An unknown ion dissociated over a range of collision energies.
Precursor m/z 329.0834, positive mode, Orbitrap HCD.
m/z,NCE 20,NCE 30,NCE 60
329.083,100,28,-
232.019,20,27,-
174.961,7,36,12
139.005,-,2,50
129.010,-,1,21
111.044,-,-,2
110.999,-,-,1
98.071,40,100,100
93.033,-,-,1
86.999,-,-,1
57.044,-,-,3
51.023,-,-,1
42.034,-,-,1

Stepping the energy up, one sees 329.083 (C13H18ClN4O2S+) lose its lead to 98.071 (C4H8N3+).
Adduct: [M+H]+
Assigned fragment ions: 232.019 C9H11ClNO2S+, 174.961 C6H4ClO2S+, 98.071 C4H8N3+
What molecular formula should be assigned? C13H17ClN4O2S
Compound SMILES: Cc1nc(C)n(C(C)CNS(=O)(=O)c2ccc(Cl)cc2)n1
Name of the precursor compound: 4-Chloro-N-[2-(3,5-dimethyl-[1,2,4]triazol-1-yl)-propyl]-benzenesulfonamide
